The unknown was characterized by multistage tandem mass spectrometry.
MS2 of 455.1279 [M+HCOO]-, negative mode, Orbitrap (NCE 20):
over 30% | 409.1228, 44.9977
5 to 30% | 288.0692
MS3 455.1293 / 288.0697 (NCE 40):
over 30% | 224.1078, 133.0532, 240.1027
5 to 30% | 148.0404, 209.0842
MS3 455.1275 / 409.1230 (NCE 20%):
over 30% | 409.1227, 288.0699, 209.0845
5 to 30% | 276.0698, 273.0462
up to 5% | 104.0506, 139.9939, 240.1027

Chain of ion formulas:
C23H23N2O6S-, minus C8H9NO3 gives C15H14NO3S-
C23H23N2O6S-, minus CH2O2 gives C22H21N2O4S-
What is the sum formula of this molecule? C22H22N2O4S
Output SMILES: COc1ccccc1N(C)S(=O)(=O)c1ccc(C(=O)NCc2ccccc2)cc1
